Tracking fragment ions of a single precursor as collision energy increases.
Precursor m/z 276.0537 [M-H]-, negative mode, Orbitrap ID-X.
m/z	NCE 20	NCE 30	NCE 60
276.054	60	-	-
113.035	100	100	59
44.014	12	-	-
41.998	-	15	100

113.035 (C4H5N2O2-) dominates at low energy and 41.998 (CNO-) at high energy.
1. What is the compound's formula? C13H12ClN3O2
2. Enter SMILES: CN1C(=O)NC(Cc2c[nH]c3c(Cl)cccc23)C1=O
3. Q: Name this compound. Necrostatin 2
